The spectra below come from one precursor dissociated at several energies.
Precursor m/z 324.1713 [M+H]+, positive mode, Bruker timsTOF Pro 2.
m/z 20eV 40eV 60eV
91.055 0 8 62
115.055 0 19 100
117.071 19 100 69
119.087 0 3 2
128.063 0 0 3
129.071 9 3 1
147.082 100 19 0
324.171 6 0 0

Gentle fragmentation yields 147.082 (C10H11O+) as the main ion, while stronger fragmentation makes 115.055 (C9H7+) the main ion.
1. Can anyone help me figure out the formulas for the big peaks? 147.082 C10H11O+, 117.071 C9H9+, 115.055 C9H7+, 91.055 C7H7+
2. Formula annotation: C19H21N3O2
3. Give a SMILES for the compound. CCc1nn(Cc2cccc3c2CCOC3)c(=O)c(C#N)c1CC
